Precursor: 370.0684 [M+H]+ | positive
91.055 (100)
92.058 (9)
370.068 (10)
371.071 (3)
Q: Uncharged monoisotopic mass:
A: 369.0604
Q: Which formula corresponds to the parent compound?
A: C15H11ClF3N5O
Q: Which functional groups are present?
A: benzene ring, pyridine, trifluoromethyl, aryl chloride
Q: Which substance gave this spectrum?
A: 1-[(1-benzyl-1H-1,2,3,4-tetrazol-5-yl)methyl]-3-chloro-5-(trifluoromethyl)-1,2-dihydropyridin-2-one
Q: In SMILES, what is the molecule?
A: O=c1c(Cl)cc(C(F)(F)F)cn1Cc1nnnn1Cc1ccccc1
Q: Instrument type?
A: Bruker timsTOF Pro 2
Q: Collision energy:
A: 20 eV
Q: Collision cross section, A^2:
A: 171.8
